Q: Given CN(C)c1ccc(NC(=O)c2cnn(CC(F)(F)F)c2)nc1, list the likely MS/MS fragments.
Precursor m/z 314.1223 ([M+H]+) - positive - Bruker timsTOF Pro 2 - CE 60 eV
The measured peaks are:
<peaks>
79.0418; 27,
80.0371; 14,
94.0650; 10,
106.0528; 25,
108.0322; 11,
121.0765; 9,
157.0211; 20,
177.0274; 100
</peaks>
Ion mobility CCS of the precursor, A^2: 171.0
